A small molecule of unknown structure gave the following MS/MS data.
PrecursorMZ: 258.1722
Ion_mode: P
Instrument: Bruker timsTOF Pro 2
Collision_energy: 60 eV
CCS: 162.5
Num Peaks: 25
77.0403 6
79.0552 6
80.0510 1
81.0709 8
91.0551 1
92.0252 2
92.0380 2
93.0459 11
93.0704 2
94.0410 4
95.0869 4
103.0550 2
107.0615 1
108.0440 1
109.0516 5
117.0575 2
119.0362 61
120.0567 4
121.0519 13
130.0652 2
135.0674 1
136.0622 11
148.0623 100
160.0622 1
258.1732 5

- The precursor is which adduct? [M+H]+
- Determine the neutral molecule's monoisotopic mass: 257.1640
- Top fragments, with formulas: 148.0623 C6H6N5+, 136.0622 C5H6N5+, 121.0519 C5H5N4+, 119.0362 C5H3N4+, 81.0709 C6H9+
- The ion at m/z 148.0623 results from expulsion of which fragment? C8H14
- Proposed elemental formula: C14H19N5
- Unsaturation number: 8
- Structural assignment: c1nc(N2CCC3(CCCCC3)C2)c2cn[nH]c2n1
